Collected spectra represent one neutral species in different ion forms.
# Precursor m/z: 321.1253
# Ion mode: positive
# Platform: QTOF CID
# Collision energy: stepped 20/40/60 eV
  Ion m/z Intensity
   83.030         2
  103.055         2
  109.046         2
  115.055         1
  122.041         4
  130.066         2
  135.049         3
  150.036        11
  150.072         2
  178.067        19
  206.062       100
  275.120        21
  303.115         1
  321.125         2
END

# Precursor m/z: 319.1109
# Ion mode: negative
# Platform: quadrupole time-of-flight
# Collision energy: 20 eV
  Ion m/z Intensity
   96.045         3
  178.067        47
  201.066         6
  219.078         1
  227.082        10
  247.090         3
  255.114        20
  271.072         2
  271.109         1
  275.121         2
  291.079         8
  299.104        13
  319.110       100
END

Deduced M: 320.1180 from 321.1253 as [M+H]+; 320.1182 from 319.1109 as [M-H]-.
Chemical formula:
C16H17FN2O4
Give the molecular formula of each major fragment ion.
from the [M-H]- precursor, 299.104 C16H15N2O4-, 291.079 C14H12FN2O4-, 255.114 C15H15N2O2-, 227.082 C13H11N2O2-, 178.067 C10H9FNO-
Propose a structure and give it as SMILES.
O=C(NC1(C(=O)O)CCC1)c1cc(N2CCCC2=O)ccc1F
Name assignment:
1-[2-fluoro-5-(2-oxopyrrolidin-1-yl)benzamido]cyclobutane-1-carboxylic acid
